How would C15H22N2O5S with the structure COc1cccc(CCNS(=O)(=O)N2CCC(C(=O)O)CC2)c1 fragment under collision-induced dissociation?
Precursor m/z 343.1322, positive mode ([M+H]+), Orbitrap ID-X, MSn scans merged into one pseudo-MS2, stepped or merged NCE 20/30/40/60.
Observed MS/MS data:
- LARGE (over 30%): 135.0804 [C9H11O+]	105.0698 [C8H9+]	79.0541 [C6H7+]
- MEDIUM (5 to 30%): 164.0376 [C5H10NO3S+]	130.0862 [C6H12NO2+]	120.0568 [C8H8O+]	112.0757 [C6H10NO+]	103.0541 [C8H7+]	95.0491 [C6H7O+]	91.0542 [C7H7+]	77.0385 [C6H5+]	51.0229 [C4H3+]
- SMALL (up to 5%): 325.1218 [C15H21N2O4S+]	214.0536 [C9H12NO3S+]	152.1070 [C9H14NO+]	92.0620 [C7H8+]	84.0807 [C5H10N+]	82.0649 [C5H8N+]	65.0385 [C5H5+]	55.0542 [C4H7+]
